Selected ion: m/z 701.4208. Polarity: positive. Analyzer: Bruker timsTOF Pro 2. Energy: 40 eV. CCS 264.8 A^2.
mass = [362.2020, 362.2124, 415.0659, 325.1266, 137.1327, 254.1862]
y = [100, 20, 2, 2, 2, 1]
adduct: [2M+Na]+
formula: C17H29N3O4
precursor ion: C34H58N6NaO8+
groups: amide, lactam, alcohol, tertiary amine, morpholine
smiles: O=C1C(NC(=O)C2(O)CCCC2)CCCN1CCN1CCOCC1
